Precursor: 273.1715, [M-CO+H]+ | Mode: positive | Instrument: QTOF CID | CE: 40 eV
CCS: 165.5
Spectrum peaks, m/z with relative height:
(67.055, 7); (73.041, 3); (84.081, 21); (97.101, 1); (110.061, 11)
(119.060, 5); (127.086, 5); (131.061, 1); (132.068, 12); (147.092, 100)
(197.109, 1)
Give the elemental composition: C16H20N4O2. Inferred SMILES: O=C(NCc1ccn2ccnc2c1)N1CCOCC1C1CC1.
